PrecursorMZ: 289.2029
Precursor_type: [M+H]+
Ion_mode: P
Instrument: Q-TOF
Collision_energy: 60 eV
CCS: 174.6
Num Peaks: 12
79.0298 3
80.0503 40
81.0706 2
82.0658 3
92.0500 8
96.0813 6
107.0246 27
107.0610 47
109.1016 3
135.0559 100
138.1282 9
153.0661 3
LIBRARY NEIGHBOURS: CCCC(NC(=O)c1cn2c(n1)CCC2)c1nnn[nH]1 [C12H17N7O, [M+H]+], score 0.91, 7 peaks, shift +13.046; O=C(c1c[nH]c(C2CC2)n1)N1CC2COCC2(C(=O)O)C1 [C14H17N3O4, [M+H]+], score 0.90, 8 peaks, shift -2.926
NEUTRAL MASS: 288.1950
CANDIDATE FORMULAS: C16H24N4O (+2.1 ppm), C16H32S2 (+3.7 ppm), C11H24F4N4 (+6.6 ppm), C15H28O5 (+6.8 ppm), C13H28N4OS (-9.6 ppm); 9 CHNOPSFCl formulas within 10 ppm
FORMULA: C16H24N4O
RDBE: 7
SMILES: CC1CC2(CCNCC2)CN1C(=O)c1c[nH]c(C2CC2)n1
